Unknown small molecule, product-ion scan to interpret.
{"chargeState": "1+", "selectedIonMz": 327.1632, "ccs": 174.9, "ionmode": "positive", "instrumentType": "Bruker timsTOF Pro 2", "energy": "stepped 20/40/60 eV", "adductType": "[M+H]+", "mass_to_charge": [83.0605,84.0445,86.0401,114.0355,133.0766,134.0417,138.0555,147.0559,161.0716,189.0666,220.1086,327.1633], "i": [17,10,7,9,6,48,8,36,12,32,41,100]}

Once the [M+H]+ adduct is accounted for, M = 327.1632 - 1.0073 = 326.1559 Da.
Got 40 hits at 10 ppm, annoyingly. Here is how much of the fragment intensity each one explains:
C10H18N10O3 -1.3 ppm, 97%
C15H20F2N4O2 +1.5 ppm, 100%
C13H25F2N2O3P -3.6 ppm, 97%
C10H23FN6O3S +7.0 ppm, 97%
Fragment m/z 86.0401 (C4H5FN+) is derivable from C15H20F2N4O2 only; C10H18N10O3 lacks the atoms for it.
The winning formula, C15H20F2N4O2, shows a +1.5 ppm deviation and RDBE 7.
Here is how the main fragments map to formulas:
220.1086 C11H14N3O2+, loss of C4H7F2N
189.0666 C10H9N2O2+, loss of C5H12F2N2
134.0417 C5H6F2NO+, loss of C10H15N3O
84.0445 C4H6NO+, loss of C11H15F2N3O
83.0605 C4H7N2+, loss of C11H14F2N2O2
Fragments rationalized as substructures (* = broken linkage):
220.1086 *C(=O)C1CCC(=O)N(C)C1c1ccnn1C
134.0417 *C(=O)N1CCC(F)(F)C1
84.0445 *CCC(=O)N(*)C
83.0605 *c1ccnn1C
Answer: C15H20F2N4O2, N1(C)C(=O)CCC(C(=O)N2CCC(F)(F)C2)C1c1ccnn1C
